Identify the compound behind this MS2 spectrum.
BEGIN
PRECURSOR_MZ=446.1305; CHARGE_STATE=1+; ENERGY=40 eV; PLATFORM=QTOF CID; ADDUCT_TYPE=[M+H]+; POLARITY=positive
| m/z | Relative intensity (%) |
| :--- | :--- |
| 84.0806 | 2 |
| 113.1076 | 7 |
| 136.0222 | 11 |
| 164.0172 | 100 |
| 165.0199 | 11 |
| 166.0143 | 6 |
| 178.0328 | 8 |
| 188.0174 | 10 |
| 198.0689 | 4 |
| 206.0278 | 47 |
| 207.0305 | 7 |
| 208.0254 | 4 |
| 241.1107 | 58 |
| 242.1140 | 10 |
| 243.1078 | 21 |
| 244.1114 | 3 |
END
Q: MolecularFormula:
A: C22H24ClN3O3S
Q: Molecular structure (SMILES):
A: O=C1Nc2ccccc2SC1CC(=O)N1CCN(CCOc2ccccc2Cl)CC1
